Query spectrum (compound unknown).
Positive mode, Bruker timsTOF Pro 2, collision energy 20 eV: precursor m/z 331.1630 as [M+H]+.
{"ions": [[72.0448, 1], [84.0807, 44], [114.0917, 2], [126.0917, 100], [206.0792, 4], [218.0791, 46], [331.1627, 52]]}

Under [M+H]+, neutral M equals 331.1630 - 1.0073 = 330.1557 Da.
Mass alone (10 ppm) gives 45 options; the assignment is C16H21F3N2O2, error +0.6 ppm, RDBE 6.
Peak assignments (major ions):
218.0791 C10H11F3NO+, loss of C6H11NO
206.0792 C9H11F3NO+, loss of C7H11NO
126.0917 C7H12NO+, loss of C9H10F3NO
84.0807 C5H10N+, loss of C11H12F3NO2; tetrahydropyridinium (piperidine type)
Substructures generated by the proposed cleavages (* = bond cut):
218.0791 *C(*)Nc1ccc(C)cc1OCC(F)(F)F
206.0792 *Nc1ccc(C)cc1OCC(F)(F)F
126.0917 *C1CCN(C(C)=O)CC1
84.0807 *C1CCN(*)CC1
Conclusion: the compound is CC(=O)N1CCC(Nc2ccc(C)cc2OCC(F)(F)F)CC1, formula C16H21F3N2O2.
